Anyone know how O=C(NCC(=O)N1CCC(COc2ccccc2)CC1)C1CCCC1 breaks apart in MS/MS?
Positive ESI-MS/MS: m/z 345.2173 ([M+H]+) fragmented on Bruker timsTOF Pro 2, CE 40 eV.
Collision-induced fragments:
69.0702=0.256 C5H9+
96.0805=0.036 C6H10N+
97.0650=0.251 C6H9O+
98.0967=1.000 C6H12N+
126.0916=0.051 C7H12NO+
154.0871=0.034 C8H12NO2+
192.1389=0.995 C12H18NO+
249.1604=0.095 C14H21N2O2+
